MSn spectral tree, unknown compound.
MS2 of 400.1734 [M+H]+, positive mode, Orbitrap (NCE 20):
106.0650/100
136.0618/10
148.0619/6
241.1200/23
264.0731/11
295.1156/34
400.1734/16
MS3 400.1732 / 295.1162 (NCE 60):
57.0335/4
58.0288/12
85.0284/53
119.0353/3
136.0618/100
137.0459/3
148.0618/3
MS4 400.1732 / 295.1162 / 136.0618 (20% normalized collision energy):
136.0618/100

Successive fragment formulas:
C18H22N7O4+, minus C7H7N gives C11H15N6O4+, minus C6H9NO4 gives C5H6N5+
Q: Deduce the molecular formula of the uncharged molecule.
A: C18H21N7O4
Q: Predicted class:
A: Nucleosides, nucleotides, and analogues / Purine nucleosides
Q: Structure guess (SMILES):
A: CNC(=O)C1OC(n2cnc3c(NCc4ccc(N)cc4)ncnc32)C(O)C1O
Q: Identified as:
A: Ab-meca
